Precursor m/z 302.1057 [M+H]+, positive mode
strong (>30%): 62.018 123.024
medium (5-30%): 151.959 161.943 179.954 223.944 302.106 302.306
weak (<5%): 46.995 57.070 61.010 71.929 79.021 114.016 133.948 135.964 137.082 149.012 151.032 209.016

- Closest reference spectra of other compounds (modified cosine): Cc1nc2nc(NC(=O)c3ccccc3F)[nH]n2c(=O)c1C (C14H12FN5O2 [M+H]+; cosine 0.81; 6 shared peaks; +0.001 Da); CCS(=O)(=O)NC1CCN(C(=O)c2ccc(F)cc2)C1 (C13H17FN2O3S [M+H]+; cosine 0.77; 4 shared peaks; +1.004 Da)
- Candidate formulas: C13H19NO5S (+0.1 ppm), C11H21F2NO2S2 (+0.8 ppm), C14H12FN5O2 (+3.1 ppm); 17 CHNOPSFCl formulas within 5 ppm
- Best-fit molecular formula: C14H12FN5O2
- Parent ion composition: C14H13FN5O2+
- Instrument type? Orbitrap ID-X
- CE: NCE 30
